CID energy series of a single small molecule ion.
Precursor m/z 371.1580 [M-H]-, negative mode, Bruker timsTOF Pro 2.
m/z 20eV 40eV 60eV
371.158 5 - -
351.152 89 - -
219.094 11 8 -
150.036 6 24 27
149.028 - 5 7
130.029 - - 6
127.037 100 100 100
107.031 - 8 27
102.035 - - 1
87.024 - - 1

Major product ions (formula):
351.152 C21H20FN2O2-, 219.094 C12H12FN2O-, 150.036 C8H5FNO-, 127.037 C7H5F2-
Candidate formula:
C21H22F2N2O2
Which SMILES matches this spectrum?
O=C(Cc1cccc(F)c1F)NC1CCN(C(=O)CCc2ccccc2)C1
